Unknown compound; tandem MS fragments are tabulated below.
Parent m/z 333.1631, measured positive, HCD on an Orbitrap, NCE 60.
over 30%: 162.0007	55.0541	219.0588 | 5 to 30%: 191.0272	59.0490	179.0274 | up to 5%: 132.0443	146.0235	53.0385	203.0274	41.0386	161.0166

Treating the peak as [M+H]+ leaves a neutral of 333.1631 - 1.0073 = 332.1558 Da.
Taking C18H24N2O2S from the 25 candidates at 5 ppm (-0.1 ppm error, RDBE 8).
Given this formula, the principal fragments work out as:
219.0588 C11H11N2OS+, loss of C7H14O
191.0272 C9H7N2OS+, loss of C9H18O
179.0274 C8H7N2OS+, loss of C10H18O
162.0007 C8H4NOS+, loss of C10H21NO
59.0490 C3H7O+, loss of C15H18N2OS
55.0541 C4H7+, loss of C14H18N2O2S
Substructures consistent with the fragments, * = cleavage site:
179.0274 *Sc1nc2ccccc2c(=O)n1*
59.0490 *OC(C)C
55.0541 *CC1CC1
ID: CC(C)OCCCn1c(SCC2CC2)nc2ccccc2c1=O  FORMULA: C18H24N2O2S
